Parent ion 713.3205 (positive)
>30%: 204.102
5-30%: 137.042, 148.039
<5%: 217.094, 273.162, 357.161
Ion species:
[2M+H]+
What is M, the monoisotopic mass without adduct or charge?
356.1558
Based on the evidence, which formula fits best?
C20H24N2O2S
Assign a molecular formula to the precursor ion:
C40H49N4O4S2+
Proposed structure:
O=C(c1ccc(C(=O)NC(C)(C)C)cc1)N1CCCC1c1cccs1
Which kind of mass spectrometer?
Bruker timsTOF Pro 2
Energy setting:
60 eV
Collision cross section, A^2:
270.9
